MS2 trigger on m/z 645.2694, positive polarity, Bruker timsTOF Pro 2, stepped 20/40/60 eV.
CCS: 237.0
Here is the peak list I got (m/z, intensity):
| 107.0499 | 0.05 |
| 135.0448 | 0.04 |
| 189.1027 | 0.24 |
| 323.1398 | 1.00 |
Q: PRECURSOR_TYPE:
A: [2M+H]+
Q: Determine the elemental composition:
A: C19H18N2O3
Q: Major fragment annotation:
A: 323.1398 C19H19N2O3+, 189.1027 C11H13N2O+, 135.0448 C8H7O2+, 107.0499 C7H7O+
Q: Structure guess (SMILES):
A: O=C(Cc1ccccc1O)Nc1cc(-c2nc(C)co2)ccc1C
